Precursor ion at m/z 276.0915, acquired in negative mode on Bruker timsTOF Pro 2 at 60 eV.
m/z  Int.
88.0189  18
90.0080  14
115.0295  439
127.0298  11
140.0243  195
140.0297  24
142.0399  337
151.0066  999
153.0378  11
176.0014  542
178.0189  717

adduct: [M-H]-
neutral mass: 277.0982
candidate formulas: C10H17FN3O3P (-1.4 ppm), C14H16ClN3O (+2.1 ppm), C13H16N3O2P (+2.8 ppm), C8H18ClF2N3O3 (-6.1 ppm), C7H10F3N9 (-8.5 ppm); 27 CHNOPSFCl formulas within 10 ppm
formula: C14H16ClN3O
fragments: 178.0189 C8H5ClN3-, 176.0014 C8H3ClN3-, 142.0399 C8H4N3-, 140.0243 C8H2N3-
smiles: OCC1(CCNc2ncnc3cc(Cl)ccc23)CC1
name: (1-{2-[(7-chloroquinazolin-4-yl)amino]ethyl}cyclopropyl)methanol
